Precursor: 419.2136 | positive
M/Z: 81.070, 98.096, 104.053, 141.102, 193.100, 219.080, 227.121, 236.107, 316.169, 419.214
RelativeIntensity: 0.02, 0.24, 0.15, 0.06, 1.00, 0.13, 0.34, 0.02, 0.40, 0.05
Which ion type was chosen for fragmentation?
[M+H]+
Theoretical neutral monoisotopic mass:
418.2072
Formulas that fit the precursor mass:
C18H34N4O3S2 (-2.2 ppm), C18H37ClFO5P (+2.9 ppm), C15H36Cl2N6OS (+3.6 ppm), C18H32ClFN6S (-4.4 ppm); 57 CHNOPSFCl formulas within 5 ppm
Suggest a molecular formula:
C18H34N4O3S2
Best-matching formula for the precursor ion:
C18H35N4O3S2+
Main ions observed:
316.169 C14H26N3O3S+, 227.121 C11H19N2OS+, 193.100 C7H17N2O2S+, 104.053 C4H10NS+, 98.096 C6H12N+
Which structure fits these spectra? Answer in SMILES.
CS(=O)(=O)NCC1CCCCN1C(=O)NCC1(N2CCSCC2)CCCC1
Which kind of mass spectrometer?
Orbitrap ID-X
Which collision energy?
30% (normalized)
